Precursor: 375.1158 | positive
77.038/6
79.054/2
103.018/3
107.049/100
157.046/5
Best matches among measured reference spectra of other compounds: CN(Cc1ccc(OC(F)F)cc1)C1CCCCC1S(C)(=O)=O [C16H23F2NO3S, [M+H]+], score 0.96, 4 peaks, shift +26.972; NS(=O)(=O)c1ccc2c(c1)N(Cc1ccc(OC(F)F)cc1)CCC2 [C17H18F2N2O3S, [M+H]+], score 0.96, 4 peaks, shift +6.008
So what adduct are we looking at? [M+H]+
So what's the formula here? C19H16F2N2O4
What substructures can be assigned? amide, imide, benzene ring
Can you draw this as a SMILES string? CN(Cc1ccc(OC(F)F)cc1)C(=O)c1ccc2c(c1)C(=O)N(C)C2=O
Instrument: Bruker timsTOF Pro 2
Collision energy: 60 eV
CCS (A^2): 192.0
